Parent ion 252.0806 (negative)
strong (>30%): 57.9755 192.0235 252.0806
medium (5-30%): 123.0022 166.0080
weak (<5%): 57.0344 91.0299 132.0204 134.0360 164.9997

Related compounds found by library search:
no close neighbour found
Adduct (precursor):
[M-H]-
Formula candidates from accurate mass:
C9H17FNO4P (-0.2 ppm), C8H13F2N3O4 (+1.8 ppm), C11H15N3O2S (-2.5 ppm), C9H9F2N7 (-3.5 ppm); 9 CHNOPSFCl formulas within 5 ppm
Based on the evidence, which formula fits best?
C11H15N3O2S
Structure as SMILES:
CC(C)OCCn1c(=S)[nH]c(=O)c2[nH]ccc21
What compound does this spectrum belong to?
Verdiperstat
MS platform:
Orbitrap ID-X
CE:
30% (normalized)
